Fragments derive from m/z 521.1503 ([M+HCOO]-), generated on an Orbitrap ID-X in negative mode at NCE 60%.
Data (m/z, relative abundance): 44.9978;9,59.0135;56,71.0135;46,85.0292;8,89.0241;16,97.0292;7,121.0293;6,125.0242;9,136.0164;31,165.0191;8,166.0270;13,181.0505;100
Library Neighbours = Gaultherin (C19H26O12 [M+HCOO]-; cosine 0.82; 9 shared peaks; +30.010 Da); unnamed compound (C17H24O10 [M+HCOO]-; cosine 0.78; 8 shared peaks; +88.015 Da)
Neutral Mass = 476.1530
Formula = C20H28O13
Fragments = 181.0505 C9H9O4-, 166.0270 C8H6O4-, 136.0164 C7H4O3-, 125.0242 C6H5O3-, 89.0241 C3H5O3-, 71.0135 C3H3O2-, 59.0135 C2H3O2-, 44.9978 CHO2-
Diagnostic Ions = 59.0135 = acetate or sugar cross-ring ion
Name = Primeverin
Smiles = COC(=O)c1ccc(OC)cc1OC1OC(COC2OCC(O)C(O)C2O)C(O)C(O)C1O
